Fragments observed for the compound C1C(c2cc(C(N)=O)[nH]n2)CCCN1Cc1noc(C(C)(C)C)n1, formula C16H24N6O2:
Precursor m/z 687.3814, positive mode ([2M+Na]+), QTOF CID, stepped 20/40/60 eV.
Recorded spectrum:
strong (>30%): 229.107 355.185
medium (5-30%): 207.125
weak (<5%): 190.098 687.385
